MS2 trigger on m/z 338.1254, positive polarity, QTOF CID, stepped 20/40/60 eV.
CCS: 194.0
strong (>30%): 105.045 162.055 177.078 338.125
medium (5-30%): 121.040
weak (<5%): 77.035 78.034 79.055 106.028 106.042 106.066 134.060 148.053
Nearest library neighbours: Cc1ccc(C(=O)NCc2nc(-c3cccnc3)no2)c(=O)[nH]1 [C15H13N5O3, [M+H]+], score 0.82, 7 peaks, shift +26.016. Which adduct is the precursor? [M+H]+. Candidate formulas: C10H21ClN7O2P (-0.5 ppm), C17H15N5O3 (+1.9 ppm), C14H19ClF3N3O (+3.7 ppm), C12H21F2N5S2 (-7.5 ppm), C11H19F4NO6 (+9.7 ppm); 60 CHNOPSFCl formulas within 10 ppm. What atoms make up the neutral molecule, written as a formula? C17H15N5O3. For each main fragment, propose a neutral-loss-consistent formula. 177.078 C8H9N4O+; 162.055 C9H8NO2+; 105.045 C6H5N2+. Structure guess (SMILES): O=C(NCc1nc(-c2ccncc2)no1)c1cc2c([nH]c1=O)CCC2.
